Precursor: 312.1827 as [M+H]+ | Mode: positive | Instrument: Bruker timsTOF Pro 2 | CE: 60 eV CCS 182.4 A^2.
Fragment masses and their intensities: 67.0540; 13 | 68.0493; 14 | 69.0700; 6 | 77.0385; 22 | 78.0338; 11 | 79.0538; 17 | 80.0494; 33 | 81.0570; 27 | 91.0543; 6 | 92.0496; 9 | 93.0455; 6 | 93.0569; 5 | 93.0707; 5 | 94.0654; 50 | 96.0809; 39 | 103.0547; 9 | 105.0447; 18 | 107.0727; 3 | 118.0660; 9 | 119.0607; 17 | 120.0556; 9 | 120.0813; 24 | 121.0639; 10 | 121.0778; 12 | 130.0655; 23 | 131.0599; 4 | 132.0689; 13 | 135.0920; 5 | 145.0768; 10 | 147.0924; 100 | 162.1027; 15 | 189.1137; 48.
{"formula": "C17H21N5O", "smiles": "c1cc(-c2noc(C34CCC3CNC4)n2)ncc1N1CCCC1"}
